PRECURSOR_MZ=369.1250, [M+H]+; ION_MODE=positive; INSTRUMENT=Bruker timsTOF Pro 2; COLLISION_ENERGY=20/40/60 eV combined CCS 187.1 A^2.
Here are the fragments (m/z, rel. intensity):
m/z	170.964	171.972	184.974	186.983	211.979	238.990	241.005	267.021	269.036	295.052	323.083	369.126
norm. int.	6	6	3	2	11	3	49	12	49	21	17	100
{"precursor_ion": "C17H23Cl2N4O+", "neutral_losses": "C2H6O (ethanol) to 323.083", "formula": "C17H22Cl2N4O", "smiles": "CCn1c(-c2ccc(Cl)cc2Cl)nnc1N1CCC(OCC)CC1"}
